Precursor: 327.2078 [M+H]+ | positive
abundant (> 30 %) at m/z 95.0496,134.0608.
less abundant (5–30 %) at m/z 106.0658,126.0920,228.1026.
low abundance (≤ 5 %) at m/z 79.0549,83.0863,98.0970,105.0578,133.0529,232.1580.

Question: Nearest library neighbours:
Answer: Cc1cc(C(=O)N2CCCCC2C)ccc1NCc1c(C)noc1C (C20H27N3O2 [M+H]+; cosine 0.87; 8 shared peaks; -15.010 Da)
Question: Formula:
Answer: C20H26N2O2
Question: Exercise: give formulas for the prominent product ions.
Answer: 228.1026 C14H14NO2+; 134.0608 C8H8NO+; 133.0529 C8H7NO+; 126.0920 C7H12NO+; 106.0658 C7H8N+; 98.0970 C6H12N+; 95.0496 C6H7O+
Question: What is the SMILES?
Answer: Cc1ccc(CNc2ccc(C(=O)N3CCCCC3C)cc2C)o1
Question: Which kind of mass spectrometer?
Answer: Bruker timsTOF Pro 2
Question: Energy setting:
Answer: 40 eV
Question: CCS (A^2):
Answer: 188.5
